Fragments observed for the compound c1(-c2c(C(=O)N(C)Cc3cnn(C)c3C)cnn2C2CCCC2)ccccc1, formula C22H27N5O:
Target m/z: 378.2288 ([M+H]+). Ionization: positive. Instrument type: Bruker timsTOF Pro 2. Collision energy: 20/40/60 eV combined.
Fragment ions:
109.0763, 100% C6H9N2+
116.0500, 3% C8H6N+
144.0450, 6% C9H6NO+
171.0558, 64% C10H7N2O+
239.1187, 92% C15H15N2O+
378.2290, 2% C22H28N5O+
CCS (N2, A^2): 197.9
